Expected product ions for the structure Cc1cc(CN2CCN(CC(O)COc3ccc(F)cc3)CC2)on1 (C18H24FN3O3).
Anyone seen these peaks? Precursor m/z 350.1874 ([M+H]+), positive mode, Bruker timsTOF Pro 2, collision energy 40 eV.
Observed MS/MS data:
96.0450:80 97.0763:26[C5H9N2+] 98.0841:73[C5H10N2+] 99.0922:100[C5H11N2+] 111.0922:11[C6H11N2+] 113.1079:20[C6H13N2+] 151.0871:14[C8H11N2O+] 155.1183:10[C8H15N2O+] 194.1292:20[C10H16N3O+] 212.1083:12[C11H15FNO2+] 252.1279:14[C13H17FN2O2+] 267.1512:50[C14H20FN2O2+]
Collision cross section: 181.8
